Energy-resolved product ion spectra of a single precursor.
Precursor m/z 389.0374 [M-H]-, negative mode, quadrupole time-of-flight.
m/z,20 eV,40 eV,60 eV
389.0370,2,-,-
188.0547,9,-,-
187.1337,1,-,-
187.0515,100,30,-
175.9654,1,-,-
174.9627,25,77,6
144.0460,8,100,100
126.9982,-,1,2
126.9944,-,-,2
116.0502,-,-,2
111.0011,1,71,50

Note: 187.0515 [C10H7N2O2-] is the top peak at low CE, replaced by 144.0460 [C9H6NO-] once the energy is high.
{"formula": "C18H15ClN2O4S", "smiles": "O=C(NCCS(=O)(=O)c1ccc(Cl)cc1)c1cc2ccccc2c(=O)[nH]1"}
